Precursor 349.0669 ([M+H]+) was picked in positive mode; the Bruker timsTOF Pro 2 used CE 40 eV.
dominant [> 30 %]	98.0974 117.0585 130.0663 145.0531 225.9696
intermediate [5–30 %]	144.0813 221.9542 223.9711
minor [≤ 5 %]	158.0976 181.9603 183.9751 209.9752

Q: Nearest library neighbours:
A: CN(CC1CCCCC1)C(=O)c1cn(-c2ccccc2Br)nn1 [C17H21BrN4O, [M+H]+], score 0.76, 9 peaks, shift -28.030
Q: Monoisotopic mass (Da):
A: 348.0586
Q: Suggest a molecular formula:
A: C15H17BrN4O
Q: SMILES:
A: c1ccc(Br)c(-n2cc(C(=O)N3CCCCCC3)nn2)c1
